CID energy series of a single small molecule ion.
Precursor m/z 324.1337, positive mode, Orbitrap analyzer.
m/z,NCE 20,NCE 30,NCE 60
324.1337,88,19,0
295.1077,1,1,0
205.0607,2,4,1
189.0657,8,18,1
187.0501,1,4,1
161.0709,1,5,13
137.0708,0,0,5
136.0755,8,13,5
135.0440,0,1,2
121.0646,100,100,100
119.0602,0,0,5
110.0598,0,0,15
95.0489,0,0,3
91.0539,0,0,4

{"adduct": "[M+H]+", "fragments": "189.0657 C10H9N2O2+, 161.0709 C9H9N2O+, 136.0755 C8H10NO+, 121.0646 C8H9O+", "formula": "C18H17N3O3", "smiles": "COc1ccc(CNC(=O)c2cnc3ccc(C)cn3c2=O)cc1"}
